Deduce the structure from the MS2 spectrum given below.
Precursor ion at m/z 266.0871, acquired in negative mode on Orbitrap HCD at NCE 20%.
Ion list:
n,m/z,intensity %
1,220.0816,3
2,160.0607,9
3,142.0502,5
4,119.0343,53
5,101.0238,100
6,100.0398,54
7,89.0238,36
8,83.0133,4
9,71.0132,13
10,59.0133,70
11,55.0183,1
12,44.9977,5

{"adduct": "[M+HCOO]-", "precursor_ion": "C9H16NO8-", "fragments": "160.0607 C6H10NO4-; 142.0502 C6H8NO3-; 119.0343 C4H7O4-; 101.0238 C4H5O3-; 100.0398 C4H6NO2-; 89.0238 C3H5O3-; 71.0132 C3H3O2-; 59.0133 C2H3O2-", "formula": "C8H15NO6", "class": "Organooxygen compounds", "groups": "amide; aldehyde; alcohol", "smiles": "CC(=O)NC(C=O)C(O)C(O)C(O)CO", "reported_from": "Phaseolus vulgaris, Homo sapiens"}
